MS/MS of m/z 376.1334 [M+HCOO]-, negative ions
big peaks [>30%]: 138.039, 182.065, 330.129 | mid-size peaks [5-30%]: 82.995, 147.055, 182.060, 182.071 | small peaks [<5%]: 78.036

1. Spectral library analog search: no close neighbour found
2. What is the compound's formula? C17H21N3O2S
3. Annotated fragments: 330.129 C17H20N3O2S-; 182.065 C9H12NOS-; 147.055 C8H7N2O-; 138.039 C7H8NS-; 82.995 C4H3S-; 78.036 C5H4N-
4. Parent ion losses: CH2O2 (formic acid from the adduct) to 330.129
5. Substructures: urea, pyridine, morpholine, thiophene
6. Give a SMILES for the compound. CC1CN(C(=O)NC(C)c2ccncc2)CC(c2ccsc2)O1
7. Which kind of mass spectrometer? Bruker timsTOF Pro 2
8. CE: stepped 20/40 eV
9. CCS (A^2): 192.0
